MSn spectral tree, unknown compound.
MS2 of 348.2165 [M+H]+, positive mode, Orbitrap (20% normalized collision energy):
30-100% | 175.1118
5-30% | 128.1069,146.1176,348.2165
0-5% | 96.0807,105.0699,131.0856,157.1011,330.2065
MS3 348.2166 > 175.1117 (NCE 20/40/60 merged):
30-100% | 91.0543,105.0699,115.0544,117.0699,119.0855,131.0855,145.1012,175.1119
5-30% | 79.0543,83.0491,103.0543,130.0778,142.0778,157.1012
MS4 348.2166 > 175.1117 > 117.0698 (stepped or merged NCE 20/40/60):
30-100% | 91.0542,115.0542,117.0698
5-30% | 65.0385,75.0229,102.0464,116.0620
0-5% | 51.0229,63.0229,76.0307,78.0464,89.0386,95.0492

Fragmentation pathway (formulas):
C20H30NO4+ -(C8H15NO3)-> C12H15O+ -(C3H6O)-> C9H9+
- From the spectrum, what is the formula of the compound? C20H29NO4
- SMILES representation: COCC1(O)CCN(C(=O)C2(c3ccc(C)cc3)CCOCC2)CC1
